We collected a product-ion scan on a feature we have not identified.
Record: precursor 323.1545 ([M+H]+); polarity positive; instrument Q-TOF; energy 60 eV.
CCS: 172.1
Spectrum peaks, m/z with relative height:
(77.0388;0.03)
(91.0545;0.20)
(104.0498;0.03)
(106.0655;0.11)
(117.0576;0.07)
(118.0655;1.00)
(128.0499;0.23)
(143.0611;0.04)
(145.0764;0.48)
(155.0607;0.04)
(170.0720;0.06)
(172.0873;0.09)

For [M+H]+ the neutral molecule weighs 323.1545 - 1.0073 = 322.1472.
formula_candidates=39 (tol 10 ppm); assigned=C15H22N4O2S; error=+2.7 ppm; rdbe=7
Main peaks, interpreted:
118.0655 C8H8N+, loss of C7H15N3O2S
117.0576 C8H7N+, loss of C7H16N3O2S
106.0655 C7H8N+, loss of C8H15N3O2S
91.0545 C7H7+, loss of C8H16N4O2S; benzyl/tropylium
77.0388 C6H5+, loss of C9H18N4O2S; phenyl
Explained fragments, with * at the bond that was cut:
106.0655 *Cc1ccccc1N*
91.0545 *Cc1ccccc1*
77.0388 *c1ccccc1*
So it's CC(C)n1cnc(S(=O)(=O)Nc2ccccc2CN(C)C)c1, which fits C15H22N4O2S.
